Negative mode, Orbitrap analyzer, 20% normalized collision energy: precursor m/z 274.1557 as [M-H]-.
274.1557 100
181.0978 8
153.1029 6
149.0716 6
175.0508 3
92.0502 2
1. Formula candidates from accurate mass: C15H21N3O2 (-1.5 ppm), C10H22ClN7 (+1.7 ppm), C10H21F4N3O (+3.3 ppm), C8H21N9S (-3.9 ppm), C8H18FN9O (+4.2 ppm)
2. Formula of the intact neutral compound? C15H21N3O2
3. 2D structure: n1cccc(C(=O)NCC(=O)NC2CCCCC2)c1C
